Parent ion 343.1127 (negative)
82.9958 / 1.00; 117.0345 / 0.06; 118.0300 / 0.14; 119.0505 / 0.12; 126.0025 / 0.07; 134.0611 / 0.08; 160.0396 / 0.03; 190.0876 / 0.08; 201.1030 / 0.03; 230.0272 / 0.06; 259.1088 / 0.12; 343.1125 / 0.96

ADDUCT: [M-H]-
FORMULA: C18H20N2O3S
PRECURSOR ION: C18H19N2O3S-
RDBE: 10
SMILES: CC(NC(=O)c1cccs1)c1ccc(OCC(=O)NC2CC2)cc1
INSTRUMENT: Bruker timsTOF Pro 2
COLLISION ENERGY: 20/40/60 eV combined
CCS: 187.7
